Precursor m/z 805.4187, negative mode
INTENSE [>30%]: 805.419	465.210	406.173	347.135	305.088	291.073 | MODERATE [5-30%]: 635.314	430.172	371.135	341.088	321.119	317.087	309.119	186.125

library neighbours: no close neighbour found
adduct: [M-H]-
formula: C42H56F2N8O6
class: Amino acids, peptides, and analogues
groups: amide, alcohol, secondary amine, benzene ring, indole, pyrrolidine, aryl fluoride
smiles: CCC(NC(=O)C(C)NC)C(=O)N1CC(O)CC1Cc1c(-c2[nH]c3cc(F)ccc3c2CC2CC(O)CN2C(=O)C(CC)NC(=O)C(C)NC)[nH]c2cc(F)ccc12
name: Birinapant
instrument: Orbitrap ID-X
collision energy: NCE 20/45/60 merged
